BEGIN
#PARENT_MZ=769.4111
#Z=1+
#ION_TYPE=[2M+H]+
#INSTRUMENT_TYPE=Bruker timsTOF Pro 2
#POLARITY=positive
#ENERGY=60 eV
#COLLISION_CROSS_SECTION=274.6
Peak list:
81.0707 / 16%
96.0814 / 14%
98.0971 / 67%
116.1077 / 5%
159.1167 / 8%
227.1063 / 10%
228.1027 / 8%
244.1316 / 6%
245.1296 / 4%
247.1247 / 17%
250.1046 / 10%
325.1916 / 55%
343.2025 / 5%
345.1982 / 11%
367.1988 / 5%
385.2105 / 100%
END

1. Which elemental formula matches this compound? C20H27F3N2O2
2. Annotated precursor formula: C40H55F6N4O4+
3. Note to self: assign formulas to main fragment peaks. 325.1916 C20H25N2O2+, 98.0971 C6H12N+, 81.0707 C6H9+
4. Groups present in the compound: alcohol; urea; benzene ring; trifluoromethyl
5. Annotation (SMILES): O=C(NCC1(c2cccc(C(F)(F)F)c2)CCCC1)NC1CCC(O)CC1
